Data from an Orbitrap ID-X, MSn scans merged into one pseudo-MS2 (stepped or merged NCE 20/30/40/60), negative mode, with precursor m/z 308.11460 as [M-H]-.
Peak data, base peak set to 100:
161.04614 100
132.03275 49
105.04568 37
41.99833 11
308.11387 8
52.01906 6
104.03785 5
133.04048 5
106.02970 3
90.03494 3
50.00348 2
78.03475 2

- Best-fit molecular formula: C16H15N5O2
- Main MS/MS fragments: 161.04614 C7H5N4O-, 52.01906 C3H2N-, 41.99833 CNO-
- Substructures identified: urea; benzene ring
- Connectivity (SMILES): O=C(NCCc1ccccc1)Nc1ccc2[nH]nnc(=O)c2c1
